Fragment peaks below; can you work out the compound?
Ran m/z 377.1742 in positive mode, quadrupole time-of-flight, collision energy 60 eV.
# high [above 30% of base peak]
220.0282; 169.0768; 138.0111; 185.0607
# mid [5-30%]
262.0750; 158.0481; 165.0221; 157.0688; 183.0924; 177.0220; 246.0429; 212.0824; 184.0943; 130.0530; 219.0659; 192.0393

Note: [M+H]+ assumed; M = 377.1742 - 1.0073 = 376.1669 Da.
Taking C19H25ClN4O2 from the 95 candidates at 10 ppm (+0.9 ppm error, RDBE 9).
Annotated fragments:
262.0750 C13H13ClN3O+, loss of C6H13NO
220.0282 C10H7ClN3O+, loss of C9H19NO
183.0924 C12H11N2+, loss of C7H15ClN2O2
177.0220 C9H6ClN2+, loss of C10H20N2O2
169.0768 C11H9N2+, loss of C8H17ClN2O2
Assign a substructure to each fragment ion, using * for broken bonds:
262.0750 *C(=O)Nc1cnn(-c2ccccc2Cl)c1C(C)C
220.0282 *C(=O)Nc1cnn(-c2ccccc2Cl)c1*
183.0924 *c1ccccc1-n1ncc(*)c1C(C)C
177.0220 *c1cnn(-c2ccccc2Cl)c1*
Assigned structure c1(NC(=O)N2CCCC2(C)CO)cnn(-c2ccccc2Cl)c1C(C)C; molecular formula C19H25ClN4O2.
